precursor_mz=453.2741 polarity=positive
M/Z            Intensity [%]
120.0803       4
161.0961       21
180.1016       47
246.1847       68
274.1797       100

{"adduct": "[M+H]+", "candidate_formulas": "C27H36N2O4 (-1.5 ppm), C20H42ClN4O3P (-3.3 ppm), C23H32N8O2 (+4.4 ppm); 43 CHNOPSFCl formulas within 5 ppm", "formula": "C27H36N2O4", "fragments": "274.1797 C17H24NO2+; 246.1847 C16H24NO+; 180.1016 C10H14NO2+", "diagnostic_ions": "120.0803 = phenylalanine immonium", "smiles": "CC(C)CC(NC(=O)c1ccc(C(C)(C)C)cc1)C(=O)NC(Cc1ccccc1)C(=O)OC", "instrument": "Orbitrap ID-X", "collision_energy": "NCE 20%"}
